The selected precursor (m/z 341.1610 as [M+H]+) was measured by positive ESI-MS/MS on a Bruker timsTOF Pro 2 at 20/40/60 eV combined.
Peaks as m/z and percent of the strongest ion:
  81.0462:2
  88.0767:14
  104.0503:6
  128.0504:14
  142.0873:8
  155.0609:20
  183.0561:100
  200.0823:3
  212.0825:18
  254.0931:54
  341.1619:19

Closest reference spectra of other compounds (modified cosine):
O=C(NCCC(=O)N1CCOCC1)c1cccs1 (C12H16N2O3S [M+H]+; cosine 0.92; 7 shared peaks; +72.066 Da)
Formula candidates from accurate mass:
C18H20N4O3 (+0.5 ppm), C10H21F5N4O3 (+1.0 ppm), C13H23F3N4OS (-2.2 ppm), C17H24O7 (+4.5 ppm), C12H25ClN4O5 (+7.0 ppm); 50 CHNOPSFCl formulas within 10 ppm
Which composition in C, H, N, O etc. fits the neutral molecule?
C18H20N4O3
Peak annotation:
254.0931 C14H12N3O2+, 212.0825 C12H10N3O+, 183.0561 C11H7N2O+, 155.0609 C10H7N2+, 88.0767 C4H10NO+
Q: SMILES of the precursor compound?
O=C(NCCC(=O)N1CCOCC1)c1cnc(-c2ccccc2)nc1
